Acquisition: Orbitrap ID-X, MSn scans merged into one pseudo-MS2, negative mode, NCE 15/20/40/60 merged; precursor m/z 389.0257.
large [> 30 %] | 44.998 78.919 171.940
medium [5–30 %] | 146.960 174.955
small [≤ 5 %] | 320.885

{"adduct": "[M+HCOO]-", "formula": "C15H13BrN4O", "groups": "nitrile, pyridine, pyrrolidine, aryl bromide", "smiles": "c1(C#N)cc(N2CCC(Oc3ccncc3Br)C2)ccn1", "name": "4-{3-[(3-bromopyridin-4-yl)oxy]pyrrolidin-1-yl}pyridine-2-carbonitrile"}
